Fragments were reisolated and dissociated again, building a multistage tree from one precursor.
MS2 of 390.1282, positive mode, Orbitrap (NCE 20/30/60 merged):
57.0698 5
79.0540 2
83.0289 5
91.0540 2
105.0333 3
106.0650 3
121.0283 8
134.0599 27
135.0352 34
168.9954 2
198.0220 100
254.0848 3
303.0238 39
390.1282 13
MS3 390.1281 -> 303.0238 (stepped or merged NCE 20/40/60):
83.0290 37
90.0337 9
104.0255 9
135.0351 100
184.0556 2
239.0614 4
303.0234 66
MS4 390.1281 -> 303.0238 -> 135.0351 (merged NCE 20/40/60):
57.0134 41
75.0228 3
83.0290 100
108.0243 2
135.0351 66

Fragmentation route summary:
C19H21FN3O3S+ -(C5H13N)-> C14H8FN2O3S+ -(C7H4O3S)-> C7H4FN2+
adduct	[M+H]+
formula	C19H20FN3O3S
name	N-BUTYL-2-[3-(4-FLUOROPHENYL)-1,2,4-OXADIAZOL-5-YL]-N-METHYLBENZENE-1-SULFONAMIDE
smiles	CCCCN(C)S(=O)(=O)c1ccccc1-c1nc(-c2ccc(F)cc2)no1
